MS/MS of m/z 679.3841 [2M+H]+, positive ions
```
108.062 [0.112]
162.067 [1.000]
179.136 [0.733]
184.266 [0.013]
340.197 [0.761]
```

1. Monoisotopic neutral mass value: 339.1871
2. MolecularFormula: C16H23F2N5O
3. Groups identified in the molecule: tertiary amine; urea; piperazine; pyrimidine
4. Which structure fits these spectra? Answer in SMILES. CCC1CN(C(=O)Nc2cnc(C3CC3)nc2)CCN1CC(F)F
5. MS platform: Bruker timsTOF Pro 2
6. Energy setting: stepped 20/40/60 eV
7. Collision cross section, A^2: 267.8
